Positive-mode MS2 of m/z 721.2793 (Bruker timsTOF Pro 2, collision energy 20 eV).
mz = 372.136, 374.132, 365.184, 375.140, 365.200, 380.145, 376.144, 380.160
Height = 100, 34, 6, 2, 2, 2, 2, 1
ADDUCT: [2M+Na]+
FORMULA: C19H24ClNO3
